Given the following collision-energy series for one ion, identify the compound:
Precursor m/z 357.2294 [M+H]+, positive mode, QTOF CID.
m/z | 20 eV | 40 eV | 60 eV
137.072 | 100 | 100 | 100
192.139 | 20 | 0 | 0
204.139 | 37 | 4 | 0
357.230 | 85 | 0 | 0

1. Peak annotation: 204.139 C13H18NO+; 192.139 C12H18NO+; 137.072 C7H9N2O+
2. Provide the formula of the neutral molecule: C20H28N4O2
3. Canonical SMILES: CCN1CCOC(CNC(=O)c2c(C)nn(C)c2C)C1c1ccccc1
